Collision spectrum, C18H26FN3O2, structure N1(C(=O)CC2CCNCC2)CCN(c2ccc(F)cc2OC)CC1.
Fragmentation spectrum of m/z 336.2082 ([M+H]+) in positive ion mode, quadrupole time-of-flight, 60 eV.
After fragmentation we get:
BEGIN PEAKS
80.050 0.09
82.066 1.00
83.050 0.11
98.097 0.04
112.056 0.04
126.093 0.14
136.057 0.09
137.064 0.05
138.036 0.39
139.043 0.15
151.044 0.06
152.051 0.09
153.059 0.04
154.067 0.04
168.083 0.23
211.125 0.04
END PEAKS
